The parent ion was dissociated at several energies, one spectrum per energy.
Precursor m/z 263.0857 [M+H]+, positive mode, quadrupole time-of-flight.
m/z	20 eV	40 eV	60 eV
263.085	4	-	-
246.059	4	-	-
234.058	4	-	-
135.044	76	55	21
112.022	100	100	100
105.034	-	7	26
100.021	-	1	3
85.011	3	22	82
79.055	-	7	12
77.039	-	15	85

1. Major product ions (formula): 135.044 C8H7O2+; 112.022 C5H6NS+; 105.034 C7H5O+; 79.055 C6H7+; 77.039 C6H5+
2. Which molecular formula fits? C13H14N2O2S
3. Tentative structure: Cc1ncsc1CNCc1cccc2c1OCO2
